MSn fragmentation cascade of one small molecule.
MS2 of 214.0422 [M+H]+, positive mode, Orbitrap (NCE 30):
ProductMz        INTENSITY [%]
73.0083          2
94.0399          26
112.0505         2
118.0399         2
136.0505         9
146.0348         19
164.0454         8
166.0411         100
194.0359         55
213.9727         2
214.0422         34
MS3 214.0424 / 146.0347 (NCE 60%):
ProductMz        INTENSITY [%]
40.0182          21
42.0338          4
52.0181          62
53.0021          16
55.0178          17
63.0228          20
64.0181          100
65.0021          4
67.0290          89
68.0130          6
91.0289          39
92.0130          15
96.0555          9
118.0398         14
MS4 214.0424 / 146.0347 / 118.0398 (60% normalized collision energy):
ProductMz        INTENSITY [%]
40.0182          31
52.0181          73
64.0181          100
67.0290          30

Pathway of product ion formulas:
C8H6F2N3O2+, minus CH2F2O gives C7H4N3O+, minus CO gives C6H4N3+
Formula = C8H5F2N3O2
Smiles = FC(F)c1c(C(=O)O)cnc2ccnn12
